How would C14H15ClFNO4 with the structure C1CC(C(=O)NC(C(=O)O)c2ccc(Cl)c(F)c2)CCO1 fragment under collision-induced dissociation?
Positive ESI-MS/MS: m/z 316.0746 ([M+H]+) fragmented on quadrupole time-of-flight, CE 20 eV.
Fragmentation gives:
Intense (above 30% of base peak): m/z 204.0228 [C8H8ClFNO2+] 113.0602 [C6H9O2+] 85.0653 [C5H9O+]
Moderate (5-30%): m/z 316.0754 [C14H16ClFNO4+] 270.0695 [C13H14ClFNO2+] 186.9962 [C8H5ClFO2+] 158.0171 [C7H6ClFN+] 67.0548 [C5H7+]
